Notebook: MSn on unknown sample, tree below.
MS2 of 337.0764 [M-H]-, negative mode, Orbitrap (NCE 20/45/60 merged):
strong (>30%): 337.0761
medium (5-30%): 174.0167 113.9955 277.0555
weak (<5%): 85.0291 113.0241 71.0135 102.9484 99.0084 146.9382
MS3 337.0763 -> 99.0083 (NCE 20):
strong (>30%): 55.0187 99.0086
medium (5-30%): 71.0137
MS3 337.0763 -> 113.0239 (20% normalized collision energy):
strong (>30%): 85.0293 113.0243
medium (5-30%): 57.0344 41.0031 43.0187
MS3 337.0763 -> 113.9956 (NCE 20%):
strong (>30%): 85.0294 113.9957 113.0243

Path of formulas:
C12H17O11- -(C8H14O8)-> C4H3O3-
C12H17O11- -(C7H12O8)-> C5H5O3-
C12H17O11- -(C8H15O7)-> C4H2O4-
Q: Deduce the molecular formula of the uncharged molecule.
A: C12H18O11
Q: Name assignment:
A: ascorbyl glucoside
Q: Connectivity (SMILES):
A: O=C1OC(C(O)CO)C(O)=C1OC1OC(CO)C(O)C(O)C1O
Q: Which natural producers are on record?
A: Lycium barbarum
